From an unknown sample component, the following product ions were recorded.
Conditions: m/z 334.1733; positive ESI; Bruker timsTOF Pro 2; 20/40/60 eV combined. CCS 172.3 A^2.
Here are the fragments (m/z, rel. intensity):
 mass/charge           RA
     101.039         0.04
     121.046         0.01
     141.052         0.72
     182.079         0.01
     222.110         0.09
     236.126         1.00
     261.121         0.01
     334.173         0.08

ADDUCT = [M+H]+
FORMULA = C18H21F2N3O
SMILES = CCc1nnc(C23CCC2CCN3Cc2c(F)ccc(C)c2F)o1
